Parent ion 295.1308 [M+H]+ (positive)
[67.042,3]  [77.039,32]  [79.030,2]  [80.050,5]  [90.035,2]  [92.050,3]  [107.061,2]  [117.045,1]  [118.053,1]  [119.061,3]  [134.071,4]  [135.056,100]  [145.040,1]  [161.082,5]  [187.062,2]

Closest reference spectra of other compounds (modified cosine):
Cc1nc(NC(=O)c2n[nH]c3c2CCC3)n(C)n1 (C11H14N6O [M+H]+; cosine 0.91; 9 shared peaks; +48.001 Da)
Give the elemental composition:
C15H14N6O
What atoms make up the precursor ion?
C15H15N6O+
Key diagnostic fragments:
77.039 = phenyl
DBE:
12
Connectivity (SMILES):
O=C(Nc1cccc(-c2nnc[nH]2)c1)c1n[nH]c2c1CCC2
Instrument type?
Bruker timsTOF Pro 2
Energy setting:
60 eV
CCS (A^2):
178.6
